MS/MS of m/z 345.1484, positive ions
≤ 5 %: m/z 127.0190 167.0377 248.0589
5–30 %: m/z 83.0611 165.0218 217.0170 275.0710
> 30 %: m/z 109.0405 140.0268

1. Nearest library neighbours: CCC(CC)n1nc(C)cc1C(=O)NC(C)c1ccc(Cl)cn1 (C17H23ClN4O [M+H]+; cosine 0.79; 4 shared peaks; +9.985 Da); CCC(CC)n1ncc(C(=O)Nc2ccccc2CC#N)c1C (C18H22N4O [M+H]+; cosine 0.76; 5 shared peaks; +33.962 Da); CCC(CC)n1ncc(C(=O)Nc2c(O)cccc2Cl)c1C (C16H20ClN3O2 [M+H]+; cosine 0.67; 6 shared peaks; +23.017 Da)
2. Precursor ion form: [M+H]+
3. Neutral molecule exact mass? 344.1404
4. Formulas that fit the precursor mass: C18H21ClN4O (+2.1 ppm), C16H25FN2OS2 (+5.5 ppm), C17H25ClO5 (+6.0 ppm), C15H21FN2O6 (+8.0 ppm); 70 CHNOPSFCl formulas within 10 ppm
5. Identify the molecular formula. C18H21ClN4O
6. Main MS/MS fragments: 275.0710 C13H12ClN4O+; 217.0170 C11H6ClN2O+; 165.0218 C8H6ClN2+; 140.0268 C7H7ClN+; 109.0405 C5H5N2O+
7. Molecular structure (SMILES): CCC(CC)n1ncc(C(=O)Nc2ccc(CC#N)cc2Cl)c1C
8. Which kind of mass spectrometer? Bruker timsTOF Pro 2
9. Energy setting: 40 eV
10. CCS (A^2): 182.6
